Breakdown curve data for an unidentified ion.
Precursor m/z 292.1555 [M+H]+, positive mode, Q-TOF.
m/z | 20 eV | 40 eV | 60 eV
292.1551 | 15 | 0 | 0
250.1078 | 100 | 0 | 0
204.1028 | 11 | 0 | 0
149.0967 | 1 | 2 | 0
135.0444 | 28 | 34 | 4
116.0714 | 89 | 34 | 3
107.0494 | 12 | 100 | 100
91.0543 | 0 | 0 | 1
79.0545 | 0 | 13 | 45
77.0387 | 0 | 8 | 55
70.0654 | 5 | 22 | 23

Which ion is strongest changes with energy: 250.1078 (C13H16NO4+) at the low end, 107.0494 (C7H7O+) at the high end.
- Fragment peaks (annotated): 250.1078 C13H16NO4+; 204.1028 C12H14NO2+; 135.0444 C8H7O2+; 116.0714 C5H10NO2+; 107.0494 C7H7O+; 79.0545 C6H7+; 77.0387 C6H5+; 70.0654 C4H8N+
- Elemental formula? C16H21NO4
- Tentative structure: C(C(=O)N1CCCC1C(=O)O)c1ccccc1OC(C)C
- Chemical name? (2R)-1-{2-[2-(propan-2-yloxy)phenyl]acetyl}pyrrolidine-2-carboxylic acid
